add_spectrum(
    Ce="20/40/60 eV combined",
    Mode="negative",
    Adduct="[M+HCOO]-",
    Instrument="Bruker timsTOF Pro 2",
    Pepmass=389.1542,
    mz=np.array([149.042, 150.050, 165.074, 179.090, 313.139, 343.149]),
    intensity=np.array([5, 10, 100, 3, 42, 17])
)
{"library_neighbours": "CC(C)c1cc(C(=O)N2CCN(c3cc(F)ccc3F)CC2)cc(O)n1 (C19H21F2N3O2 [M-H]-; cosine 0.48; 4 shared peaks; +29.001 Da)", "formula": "C19H24N2O2S", "smiles": "CC(C)(C)c1ccc(SCC(=O)NC(CO)c2ccccn2)cc1"}
